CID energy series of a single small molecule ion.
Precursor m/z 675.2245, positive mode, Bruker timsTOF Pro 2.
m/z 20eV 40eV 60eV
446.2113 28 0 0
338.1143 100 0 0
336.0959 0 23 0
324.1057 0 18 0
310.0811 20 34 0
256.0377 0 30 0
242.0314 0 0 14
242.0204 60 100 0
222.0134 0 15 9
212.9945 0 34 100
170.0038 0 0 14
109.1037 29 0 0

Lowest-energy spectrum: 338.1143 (C13H19F3N3O2S+) on top. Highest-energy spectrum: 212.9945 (C5H4F3N2O2S+) on top.
adduct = [2M+H]+
fragments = 338.1143 C13H19F3N3O2S+, 242.0204 C6H7F3N3O2S+, 212.9945 C5H4F3N2O2S+
formula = C13H18F3N3O2S
smiles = Cn1cc(S(=O)(=O)N2CC(C)(C)C2C2CC2)c(C(F)(F)F)n1
name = 4-[(2-cyclopropyl-3,3-dimethylazetidin-1-yl)sulfonyl]-1-methyl-3-(trifluoromethyl)-1H-pyrazole
